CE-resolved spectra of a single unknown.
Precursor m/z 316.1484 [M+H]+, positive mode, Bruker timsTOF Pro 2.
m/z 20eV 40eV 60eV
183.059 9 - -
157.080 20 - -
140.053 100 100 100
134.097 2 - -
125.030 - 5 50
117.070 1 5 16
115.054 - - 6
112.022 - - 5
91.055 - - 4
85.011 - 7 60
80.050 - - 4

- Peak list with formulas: 157.080 C7H13N2S+; 140.053 C7H10NS+; 125.030 C6H7NS+; 117.070 C9H9+
- From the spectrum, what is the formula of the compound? C17H21N3OS
- Can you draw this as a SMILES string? O=C(NC1Cc2ccccc2C1)NC(C)c1csc(CC)n1
